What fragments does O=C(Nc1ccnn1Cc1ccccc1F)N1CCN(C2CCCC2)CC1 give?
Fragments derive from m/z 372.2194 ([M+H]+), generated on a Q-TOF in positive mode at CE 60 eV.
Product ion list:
83.030 5
85.077 3 C4H9N2+
87.093 35 C4H11N2+
109.046 100 C7H6F+
113.071 4 C5H9N2O+
155.155 16 C9H19N2+
